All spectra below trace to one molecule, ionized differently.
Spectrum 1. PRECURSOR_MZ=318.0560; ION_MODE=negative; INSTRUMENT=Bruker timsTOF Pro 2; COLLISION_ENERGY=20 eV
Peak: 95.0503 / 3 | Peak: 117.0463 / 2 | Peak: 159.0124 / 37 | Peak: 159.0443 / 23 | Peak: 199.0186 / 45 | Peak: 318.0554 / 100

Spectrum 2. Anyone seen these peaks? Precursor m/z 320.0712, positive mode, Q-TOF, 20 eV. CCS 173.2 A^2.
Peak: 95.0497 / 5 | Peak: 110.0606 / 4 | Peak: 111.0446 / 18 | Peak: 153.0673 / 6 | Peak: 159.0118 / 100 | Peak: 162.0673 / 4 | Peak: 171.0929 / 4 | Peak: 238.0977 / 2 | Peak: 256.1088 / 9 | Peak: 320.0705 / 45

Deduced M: 319.0633 from 318.0560 as [M-H]-, 319.0639 from 320.0712 as [M+H]+.
Deduce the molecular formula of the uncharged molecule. C14H13N3O4S. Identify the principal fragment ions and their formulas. from the [M-H]- precursor, 159.0124 C6H7O3S-; 95.0503 C6H7O-. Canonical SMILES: Cc1cc(S(=O)(=O)Nc2nnc(-c3ccccc3)o2)c(C)o1.
